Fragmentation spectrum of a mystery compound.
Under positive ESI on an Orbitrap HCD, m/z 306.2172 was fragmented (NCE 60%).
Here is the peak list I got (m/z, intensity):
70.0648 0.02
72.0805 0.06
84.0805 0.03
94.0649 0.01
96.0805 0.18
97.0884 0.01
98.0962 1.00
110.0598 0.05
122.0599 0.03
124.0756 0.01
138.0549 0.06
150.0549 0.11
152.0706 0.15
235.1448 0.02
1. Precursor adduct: [M+H]+
2. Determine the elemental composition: C17H27N3O2
3. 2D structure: Cn1c(CN2CCCCC2)cc(=O)c(O)c1CN1CCCC1
